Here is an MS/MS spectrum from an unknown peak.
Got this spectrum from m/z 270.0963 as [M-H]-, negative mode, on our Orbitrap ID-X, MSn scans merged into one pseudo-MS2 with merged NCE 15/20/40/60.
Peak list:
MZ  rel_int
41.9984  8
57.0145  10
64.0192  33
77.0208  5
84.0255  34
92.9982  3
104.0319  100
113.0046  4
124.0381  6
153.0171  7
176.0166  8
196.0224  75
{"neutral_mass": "271.1031", "precursor_ion": "C10H15F3NO4-", "fragments": "196.0224 C6H5F3NO3-; 176.0166 C6H4F2NO3-; 153.0171 C5H4F3O2-; 124.0381 C4H5F3N-; 104.0319 C4H4F2N-; 77.0208 C3H3F2-; 57.0145 C3H2F-; 41.9984 CNO-", "diagnostic_ions": "41.9984 = cyanate", "formula": "C10H16F3NO4", "rdbe": "2", "groups": "carboxylic acid, carbamate, trifluoromethyl", "smiles": "CC(C)(C)OC(=O)NC(CCC(F)(F)F)C(=O)O"}
